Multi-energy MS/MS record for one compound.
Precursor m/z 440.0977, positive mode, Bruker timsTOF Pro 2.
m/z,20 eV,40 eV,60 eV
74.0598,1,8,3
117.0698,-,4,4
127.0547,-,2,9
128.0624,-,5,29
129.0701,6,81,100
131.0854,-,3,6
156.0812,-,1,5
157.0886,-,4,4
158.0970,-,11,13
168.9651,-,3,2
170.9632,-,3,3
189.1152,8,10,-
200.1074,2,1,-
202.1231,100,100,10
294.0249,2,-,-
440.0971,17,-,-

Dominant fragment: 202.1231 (C13H16NO+) at low energy, 129.0701 (C10H9+) at high energy.
PRECURSOR_TYPE:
[M+H]+
What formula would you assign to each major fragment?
202.1231 C13H16NO+; 158.0970 C11H12N+; 129.0701 C10H9+; 128.0624 C10H8+
Formula:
C22H22BrN3O2
Propose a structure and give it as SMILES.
Brc1cccc(Cc2noc(CN3CCOC4(CCc5ccccc54)C3)n2)c1
What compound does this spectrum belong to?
4'-({3-[(3-bromophenyl)methyl]-1,2,4-oxadiazol-5-yl}methyl)-2,3-dihydrospiro[indene-1,2'-morpholine]
